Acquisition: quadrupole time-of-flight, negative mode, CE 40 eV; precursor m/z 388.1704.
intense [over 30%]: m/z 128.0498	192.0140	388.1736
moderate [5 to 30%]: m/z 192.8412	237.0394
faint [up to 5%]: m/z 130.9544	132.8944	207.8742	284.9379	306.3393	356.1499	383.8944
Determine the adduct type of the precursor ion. [M-H]-
Formula: C20H27N3O3S
Ring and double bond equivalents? 9
What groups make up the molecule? tertiary amine, sulfonamide, benzene ring, pyridine, morpholine
What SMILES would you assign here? O=S(=O)(NCC1(N2CCOCC2)CCCCC1)c1cccc2cnccc12
Identity: N-{[1-(morpholin-4-yl)cyclohexyl]methyl}isoquinoline-5-sulfonamide
